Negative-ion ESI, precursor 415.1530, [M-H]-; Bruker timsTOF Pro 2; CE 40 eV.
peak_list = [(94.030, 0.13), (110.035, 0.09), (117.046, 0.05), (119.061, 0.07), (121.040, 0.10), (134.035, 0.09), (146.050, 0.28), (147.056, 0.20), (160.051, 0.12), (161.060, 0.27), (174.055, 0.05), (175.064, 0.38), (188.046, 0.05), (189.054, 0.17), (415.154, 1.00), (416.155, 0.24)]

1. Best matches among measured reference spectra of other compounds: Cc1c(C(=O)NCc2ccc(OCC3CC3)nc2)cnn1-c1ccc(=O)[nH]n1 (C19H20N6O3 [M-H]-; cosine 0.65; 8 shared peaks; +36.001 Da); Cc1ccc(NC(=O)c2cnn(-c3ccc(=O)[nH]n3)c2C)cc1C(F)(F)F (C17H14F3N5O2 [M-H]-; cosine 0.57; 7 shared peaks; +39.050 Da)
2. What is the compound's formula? C22H20N6O3
3. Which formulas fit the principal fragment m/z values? 175.064 C8H7N4O-; 160.051 C8H6N3O-; 147.056 C8H7N2O-; 134.035 C6H4N3O-; 121.040 C6H5N2O-; 119.061 C7H7N2-; 117.046 C7H5N2-; 94.030 C5H4NO-
4. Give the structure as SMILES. c1cccc(COc2ncccc2CNC(=O)c2cnn(-c3ccc(=O)[nH]n3)c2C)c1
